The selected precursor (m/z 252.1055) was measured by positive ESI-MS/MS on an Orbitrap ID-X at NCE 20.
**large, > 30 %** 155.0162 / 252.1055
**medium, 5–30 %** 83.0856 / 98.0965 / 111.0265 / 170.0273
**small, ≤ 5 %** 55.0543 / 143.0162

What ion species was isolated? [M+H]+
Formula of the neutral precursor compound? C13H17NO2S
Which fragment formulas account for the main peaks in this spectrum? 170.0273 C7H8NO2S+; 155.0162 C7H7O2S+; 111.0265 C6H7S+; 98.0965 C6H12N+; 83.0856 C6H11+
Sum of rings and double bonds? 6
SMILES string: C1CCCCC1N1Cc2cc(C(=O)O)sc2C1
Identify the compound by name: 5-cyclohexyl-5,6-dihydro-4H-thieno[2,3-c]pyrrole-2-carboxylic acid
